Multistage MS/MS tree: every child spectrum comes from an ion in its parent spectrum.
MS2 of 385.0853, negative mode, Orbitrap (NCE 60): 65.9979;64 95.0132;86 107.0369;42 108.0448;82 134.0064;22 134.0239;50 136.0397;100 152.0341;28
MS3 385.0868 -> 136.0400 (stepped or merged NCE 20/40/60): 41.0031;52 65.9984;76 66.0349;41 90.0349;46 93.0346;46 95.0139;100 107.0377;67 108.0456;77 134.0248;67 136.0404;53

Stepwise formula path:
C19H17N2O5S- -(C12H11NO3S)-> C7H6NO2-
adduct	[M-H]-
formula	C19H18N2O5S
smiles	CSc1ccccc1C(=O)NCC1CN(c2ccc3c(c2)OCO3)C(=O)O1
